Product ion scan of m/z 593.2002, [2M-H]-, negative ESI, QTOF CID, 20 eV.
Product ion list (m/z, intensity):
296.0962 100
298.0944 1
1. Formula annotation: C14H19NO4S
